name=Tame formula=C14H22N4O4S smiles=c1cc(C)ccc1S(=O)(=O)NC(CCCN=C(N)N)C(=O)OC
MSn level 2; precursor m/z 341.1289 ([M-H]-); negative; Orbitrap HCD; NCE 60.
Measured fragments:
strong (>30%): 170.0276 [C7H8NO2S-] 155.0167 [C7H7O2S-] 106.0657 63.9620 [O2S-]
medium (5-30%): 239.0851 107.0498 91.0549 [C7H7-]
weak (<5%): 79.9808 [H2NO2S-]
